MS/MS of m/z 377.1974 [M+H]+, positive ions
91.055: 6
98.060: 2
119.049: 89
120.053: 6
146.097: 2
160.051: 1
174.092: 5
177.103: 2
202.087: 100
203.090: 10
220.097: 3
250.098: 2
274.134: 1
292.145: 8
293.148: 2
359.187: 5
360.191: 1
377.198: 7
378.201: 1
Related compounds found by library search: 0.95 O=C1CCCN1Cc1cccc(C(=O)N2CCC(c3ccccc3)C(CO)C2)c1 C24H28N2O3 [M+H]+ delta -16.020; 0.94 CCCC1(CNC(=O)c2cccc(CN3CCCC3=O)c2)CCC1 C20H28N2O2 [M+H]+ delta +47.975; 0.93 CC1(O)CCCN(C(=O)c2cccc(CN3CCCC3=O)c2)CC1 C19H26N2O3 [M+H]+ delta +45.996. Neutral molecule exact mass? 376.1899. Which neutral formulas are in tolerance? C14H26ClFN8O (-0.2 ppm), C22H24N4O2 (+0.5 ppm), C14H28F4N4OS (-5.0 ppm); 69 CHNOPSFCl formulas within 10 ppm. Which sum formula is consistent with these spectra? C22H24N4O2. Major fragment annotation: 359.187 C22H23N4O+, 292.145 C18H18N3O+, 202.087 C12H12NO2+, 174.092 C11H12NO+, 119.049 C8H7O+, 91.055 C7H7+. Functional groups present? amide; lactam; benzene ring; imidazole. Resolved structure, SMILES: n1c(NC(=O)c2cccc(CN3CCCC3=O)c2)n(CCC)c2ccccc12. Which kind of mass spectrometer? Bruker timsTOF Pro 2. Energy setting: 40 eV. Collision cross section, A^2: 189.8.
